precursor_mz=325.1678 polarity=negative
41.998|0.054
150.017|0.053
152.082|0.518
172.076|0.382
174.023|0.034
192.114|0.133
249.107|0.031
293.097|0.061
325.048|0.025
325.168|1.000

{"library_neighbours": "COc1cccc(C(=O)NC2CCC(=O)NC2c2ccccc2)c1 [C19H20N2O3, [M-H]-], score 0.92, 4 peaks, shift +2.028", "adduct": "[M-H]-", "neutral_mass": "326.1743", "candidate_formulas": "C11H22N10S (+0.4 ppm), C18H22N4O2 (+2.5 ppm), C17H27ClN2O2 (-3.2 ppm); 16 CHNOPSFCl formulas within 5 ppm", "formula": "C18H22N4O2", "fragments": "172.076 C11H10NO-; 41.998 CNO-", "smiles": "CCc1nn(C)cc1C(=O)NC1CCC(=O)NC1c1ccccc1", "name": "rac-3-ethyl-1-methyl-N-[(2R,3S)-6-oxo-2-phenylpiperidin-3-yl]-1H-pyrazole-4-carboxamide", "instrument": "Orbitrap ID-X", "collision_energy": "NCE 20"}
